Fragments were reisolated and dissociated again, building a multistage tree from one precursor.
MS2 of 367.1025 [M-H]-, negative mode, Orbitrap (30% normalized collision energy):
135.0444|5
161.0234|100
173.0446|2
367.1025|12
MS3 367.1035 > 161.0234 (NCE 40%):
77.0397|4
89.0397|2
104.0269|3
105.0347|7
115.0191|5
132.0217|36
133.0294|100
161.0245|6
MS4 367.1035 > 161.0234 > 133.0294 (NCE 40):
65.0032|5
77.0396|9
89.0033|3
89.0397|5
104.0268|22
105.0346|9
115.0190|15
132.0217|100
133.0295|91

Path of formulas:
C17H19O9- -(C8H14O6)-> C9H5O3- -(CO)-> C8H5O2-
- Deduce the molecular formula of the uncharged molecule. C17H20O9
- Biosynthetic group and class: Shikimates and Phenylpropanoids > Phenylpropanoids (C6-C3) > Cinnamic acids and derivatives
- Best-matching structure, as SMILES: COC(=O)C1(O)CC(O)C(O)C(OC(=O)C=Cc2ccc(O)c(O)c2)C1
- Which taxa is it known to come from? Sinoadina racemosa, Chimarrhis turbinata, Centaurea bracteata and 15 more
